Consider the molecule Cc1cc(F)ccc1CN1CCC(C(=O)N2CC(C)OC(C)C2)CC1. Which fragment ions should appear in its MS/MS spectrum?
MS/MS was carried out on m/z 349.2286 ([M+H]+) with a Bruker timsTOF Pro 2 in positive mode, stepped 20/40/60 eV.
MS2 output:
small [0-5%]: [82.0655 [C5H8N+]]
medium [5-30%]: [77.0388 [C6H5+] / 103.0545 [C8H7+] / 234.1295 [C14H17FNO+]]
large [30-100%]: [123.0609 [C8H8F+] / 349.2294 [C20H30FN2O2+]]
Collision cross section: 188.1
